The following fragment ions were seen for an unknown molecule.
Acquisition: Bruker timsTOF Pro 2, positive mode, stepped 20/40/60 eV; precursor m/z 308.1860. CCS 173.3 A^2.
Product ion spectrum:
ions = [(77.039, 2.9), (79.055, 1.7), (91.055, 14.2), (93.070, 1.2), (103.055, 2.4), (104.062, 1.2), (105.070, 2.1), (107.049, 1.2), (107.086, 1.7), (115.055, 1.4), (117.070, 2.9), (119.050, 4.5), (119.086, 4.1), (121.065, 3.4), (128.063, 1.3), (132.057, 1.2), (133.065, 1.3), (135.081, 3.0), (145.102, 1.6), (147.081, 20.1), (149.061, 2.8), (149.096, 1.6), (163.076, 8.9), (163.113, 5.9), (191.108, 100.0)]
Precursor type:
[M+H]+
What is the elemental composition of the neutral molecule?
C17H25NO4
Which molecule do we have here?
2-{[(5-ethoxy-2-methyl-2,3-dihydro-1-benzofuran-6-yl)methyl](propyl)amino}acetic acid
Candidate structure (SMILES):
CCCN(CC(=O)O)Cc1cc2c(cc1OCC)CC(C)O2
